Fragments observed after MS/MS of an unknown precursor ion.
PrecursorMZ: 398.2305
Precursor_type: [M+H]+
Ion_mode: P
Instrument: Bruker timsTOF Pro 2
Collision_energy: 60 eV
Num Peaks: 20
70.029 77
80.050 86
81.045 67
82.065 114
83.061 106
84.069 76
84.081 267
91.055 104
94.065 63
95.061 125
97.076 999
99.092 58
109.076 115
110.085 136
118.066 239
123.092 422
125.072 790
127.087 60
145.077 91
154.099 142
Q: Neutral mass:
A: 397.2226
Q: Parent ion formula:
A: C20H28N7O2+
Q: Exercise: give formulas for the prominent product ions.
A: 125.072 C6H9N2O+, 123.092 C7H11N2+, 97.076 C5H9N2+
Q: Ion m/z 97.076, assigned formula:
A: C5H9N2+
Q: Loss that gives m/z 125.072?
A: C14H19N5O
Q: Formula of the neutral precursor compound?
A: C20H27N7O2
Q: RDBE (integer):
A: 11
Q: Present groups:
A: amide, tertiary amine, benzene ring, piperazine, pyrrolidine
Q: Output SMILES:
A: Cc1ccc(-c2nnn(CC(=O)N3CCN(CC(=O)N4CCCC4)CC3)n2)cc1
